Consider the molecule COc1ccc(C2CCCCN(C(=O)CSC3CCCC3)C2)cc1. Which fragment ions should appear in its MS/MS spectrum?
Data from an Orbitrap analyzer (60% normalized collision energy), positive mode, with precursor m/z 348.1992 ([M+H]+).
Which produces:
67.054   4 = C5H7+
69.070   5 = C5H9+
79.054   3 = C6H7+
81.070   18 = C6H9+
98.097   7 = C6H12N+
104.017   3 = C3H6NOS+
121.065   100 = C8H9O+
135.081   3 = C9H11O+
147.081   8 = C10H11O+
161.097   3 = C11H13O+
189.128   3 = C13H17O+
206.155   2 = C13H20NO+
